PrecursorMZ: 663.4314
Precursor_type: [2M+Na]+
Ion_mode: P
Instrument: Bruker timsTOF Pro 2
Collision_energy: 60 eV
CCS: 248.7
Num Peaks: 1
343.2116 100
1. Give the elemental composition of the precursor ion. C34H56N8NaO4+
2. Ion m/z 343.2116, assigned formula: C17H28N4NaO2+
3. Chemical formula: C17H28N4O2
4. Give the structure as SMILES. CN(Cc1cnn(C)c1)C(=O)C1CCCN1C(=O)CC(C)(C)C
